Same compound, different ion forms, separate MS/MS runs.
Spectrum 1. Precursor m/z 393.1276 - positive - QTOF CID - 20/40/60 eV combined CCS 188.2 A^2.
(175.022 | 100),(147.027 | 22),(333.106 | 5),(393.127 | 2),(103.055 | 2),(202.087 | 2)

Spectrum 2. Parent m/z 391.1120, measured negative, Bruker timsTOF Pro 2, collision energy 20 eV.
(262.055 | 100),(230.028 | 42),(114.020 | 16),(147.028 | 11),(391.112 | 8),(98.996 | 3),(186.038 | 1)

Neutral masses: 392.1203 from 393.1276 as [M+H]+; 392.1193 from 391.1120 as [M-H]-.
FORMULA	C22H20N2O3S
FRAGMENTS	from the [M+H]+ precursor, 333.106 C20H17N2OS+; 175.022 C10H7OS+; 147.027 C9H7S+
SMILES	COC(=O)C(Cc1c[nH]c2ccccc12)NC(=O)c1sc2ccccc2c1C
